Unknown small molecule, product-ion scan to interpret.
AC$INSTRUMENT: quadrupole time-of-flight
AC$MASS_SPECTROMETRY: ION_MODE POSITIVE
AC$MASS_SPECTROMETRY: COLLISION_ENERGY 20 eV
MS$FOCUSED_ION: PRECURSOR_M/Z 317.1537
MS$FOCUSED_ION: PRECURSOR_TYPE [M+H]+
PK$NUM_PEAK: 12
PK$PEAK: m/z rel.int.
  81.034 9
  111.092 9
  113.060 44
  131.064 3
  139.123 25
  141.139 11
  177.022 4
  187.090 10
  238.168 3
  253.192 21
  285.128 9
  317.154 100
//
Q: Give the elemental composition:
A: C14H24N2O4S
Q: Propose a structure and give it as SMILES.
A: COC(=O)C1(CS(=O)(=O)N2CCN(C3CC3)CC2C)CC1
